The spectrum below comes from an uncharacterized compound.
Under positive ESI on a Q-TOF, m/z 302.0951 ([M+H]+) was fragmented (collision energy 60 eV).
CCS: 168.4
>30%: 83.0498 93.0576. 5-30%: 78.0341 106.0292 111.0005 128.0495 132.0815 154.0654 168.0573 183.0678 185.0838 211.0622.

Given [M+H]+, one obtains M = 302.0951 - 1.0073 = 301.0878 Da.
Of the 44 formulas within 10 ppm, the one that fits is C17H16ClNO2 (+2.9 ppm, RDBE 10).
The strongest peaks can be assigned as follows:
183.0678 C12H9NO+, loss of C5H8ClO
154.0654 C11H8N+, loss of C6H9ClO2
111.0005 C6H4Cl+, loss of C11H13NO2
106.0292 C6H4NO+, loss of C11H13ClO
93.0576 C6H7N+, loss of C11H10ClO2
83.0498 C5H7O+, loss of C12H10ClNO
78.0341 C5H4N+, loss of C12H13ClO2
Possible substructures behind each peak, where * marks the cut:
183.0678 *Nc1ccccc1Oc1ccccc1*
111.0005 *c1ccccc1Cl
106.0292 *Nc1ccccc1O*
93.0576 *Nc1ccccc1*
The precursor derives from N-[2-(2-chlorophenoxy)phenyl]-2-methylcyclopropane-1-carboxamide (C17H16ClNO2), SMILES CC1CC1C(=O)Nc1ccccc1Oc1ccccc1Cl.
